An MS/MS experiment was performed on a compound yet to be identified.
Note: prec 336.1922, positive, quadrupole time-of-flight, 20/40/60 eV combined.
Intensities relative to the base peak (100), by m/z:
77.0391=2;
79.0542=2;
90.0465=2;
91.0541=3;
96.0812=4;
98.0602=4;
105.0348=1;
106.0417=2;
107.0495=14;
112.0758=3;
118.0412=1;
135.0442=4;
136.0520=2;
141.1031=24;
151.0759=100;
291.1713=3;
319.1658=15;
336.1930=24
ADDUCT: [M+H]+
FORMULA: C17H25N3O4
SMILES: COc1ccc(CNC(=O)CN2CCC(C(N)=O)CC2)cc1OC
